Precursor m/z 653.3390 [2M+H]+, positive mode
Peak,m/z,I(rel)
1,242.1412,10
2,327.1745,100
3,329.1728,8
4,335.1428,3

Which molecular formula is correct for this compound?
C16H26N2O3S
Double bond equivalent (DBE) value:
5
MS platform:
Bruker timsTOF Pro 2
Energy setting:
20 eV
CCS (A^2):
248.4
